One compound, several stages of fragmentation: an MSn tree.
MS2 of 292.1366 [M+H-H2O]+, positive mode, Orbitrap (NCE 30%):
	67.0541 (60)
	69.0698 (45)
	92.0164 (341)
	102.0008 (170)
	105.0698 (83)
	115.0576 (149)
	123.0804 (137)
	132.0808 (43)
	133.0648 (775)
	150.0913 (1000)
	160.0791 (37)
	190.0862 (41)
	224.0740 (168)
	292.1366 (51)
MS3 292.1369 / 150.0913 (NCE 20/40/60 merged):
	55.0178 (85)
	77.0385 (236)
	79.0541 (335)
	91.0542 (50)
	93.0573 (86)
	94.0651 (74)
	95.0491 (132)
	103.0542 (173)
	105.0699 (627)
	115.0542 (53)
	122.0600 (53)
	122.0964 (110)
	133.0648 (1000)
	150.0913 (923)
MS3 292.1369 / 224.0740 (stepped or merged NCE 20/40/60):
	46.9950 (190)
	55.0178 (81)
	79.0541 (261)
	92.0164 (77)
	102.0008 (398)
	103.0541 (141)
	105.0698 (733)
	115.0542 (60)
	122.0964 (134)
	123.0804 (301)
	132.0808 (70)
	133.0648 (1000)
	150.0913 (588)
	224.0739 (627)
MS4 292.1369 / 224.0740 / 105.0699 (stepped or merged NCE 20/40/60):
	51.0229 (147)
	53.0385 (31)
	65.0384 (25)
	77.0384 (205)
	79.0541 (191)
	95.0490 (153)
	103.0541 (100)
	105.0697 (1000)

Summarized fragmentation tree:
C16H22NO2S+, minus C7H10OS gives C9H12NO+
C16H22NO2S+, minus C5H8 gives C11H14NO2S+, minus C3H5NO2S gives C8H9+
{"formula": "C16H23NO3S", "smiles": "O=C(CSC1CCCC1)NCC1(O)CCCc2occc21"}
